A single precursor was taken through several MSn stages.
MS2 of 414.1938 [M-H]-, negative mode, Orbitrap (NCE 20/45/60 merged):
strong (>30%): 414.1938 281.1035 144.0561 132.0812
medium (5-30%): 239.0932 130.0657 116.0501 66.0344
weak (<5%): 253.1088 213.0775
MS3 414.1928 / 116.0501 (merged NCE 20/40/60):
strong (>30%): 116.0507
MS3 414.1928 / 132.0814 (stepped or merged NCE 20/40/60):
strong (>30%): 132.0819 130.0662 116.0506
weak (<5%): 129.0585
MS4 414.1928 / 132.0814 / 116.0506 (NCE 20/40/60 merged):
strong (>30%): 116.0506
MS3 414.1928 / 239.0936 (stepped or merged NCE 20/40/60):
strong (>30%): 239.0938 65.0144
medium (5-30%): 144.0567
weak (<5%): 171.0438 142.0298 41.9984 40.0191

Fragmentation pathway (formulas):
C24H24N5O2-, minus C16H18N4O2 gives C8H6N-
C24H24N5O2-, minus C15H14N4O2 gives C9H10N-, minus CH4 gives C8H6N-
C24H24N5O2-, minus C11H13NO gives C13H11N4O-
formula: C24H25N5O2
name: 2-METHYL-1-{1-[5-(PYRIDIN-4-YL)-1H-PYRAZOLE-3-CARBONYL]PIPERIDINE-4-CARBONYL}-2,3-DIHYDRO-1H-INDOLE
smiles: C1CN(C(=O)c2cc(-c3ccncc3)n[nH]2)CCC1C(=O)N1c2ccccc2CC1C
